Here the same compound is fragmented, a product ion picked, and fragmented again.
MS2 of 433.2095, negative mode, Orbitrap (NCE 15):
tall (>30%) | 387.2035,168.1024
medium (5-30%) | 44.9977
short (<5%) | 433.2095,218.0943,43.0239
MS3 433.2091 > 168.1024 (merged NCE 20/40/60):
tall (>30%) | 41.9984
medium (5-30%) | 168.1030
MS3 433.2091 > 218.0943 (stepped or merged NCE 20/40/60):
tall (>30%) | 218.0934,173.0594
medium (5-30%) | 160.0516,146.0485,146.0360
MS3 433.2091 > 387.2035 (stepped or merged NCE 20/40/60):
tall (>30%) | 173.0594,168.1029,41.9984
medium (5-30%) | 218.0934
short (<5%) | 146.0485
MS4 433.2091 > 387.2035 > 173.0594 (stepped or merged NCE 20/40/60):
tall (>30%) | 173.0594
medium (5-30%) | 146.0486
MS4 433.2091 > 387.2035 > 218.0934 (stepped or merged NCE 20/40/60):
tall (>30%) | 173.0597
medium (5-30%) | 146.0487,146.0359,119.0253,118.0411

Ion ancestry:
C21H29N4O6- -(C12H15N3O4)-> C9H14NO2-
C21H29N4O6- -(C10H17NO4)-> C11H12N3O2-
C21H29N4O6- -(CH2O2)-> C20H27N4O4- -(C11H20NO3)-> C9H7N3O-
C21H29N4O6- -(CH2O2)-> C20H27N4O4- -(C9H15NO2)-> C11H12N3O2-
{"adduct": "[M+HCOO]-", "formula": "C20H28N4O4", "smiles": "O=C(NCC1(O)CCCCCC1)Nc1ccc2nc(N3CCOCC3)oc2c1"}
